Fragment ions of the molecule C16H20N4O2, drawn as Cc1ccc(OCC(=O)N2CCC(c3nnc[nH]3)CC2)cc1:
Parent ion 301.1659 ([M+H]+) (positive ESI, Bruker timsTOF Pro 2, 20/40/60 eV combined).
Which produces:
Tall (> 30 %): [151.0987 [C7H11N4+] 301.1664 [C16H21N4O2+]]
Medium (5–30 %): [82.0662 [C5H8N+] 91.0553 [C7H7+] 96.0568 [C4H6N3+] 121.0655 [C8H9O+] 122.0721 [C6H8N3+] 153.1144 [C7H13N4+] 165.1141 [C8H13N4+] 193.1091 [C9H13N4O+] 283.1564 [C16H19N4O+]]
Short (≤ 5 %): [110.0726 [C5H8N3+] 137.0827 [C6H9N4+]]
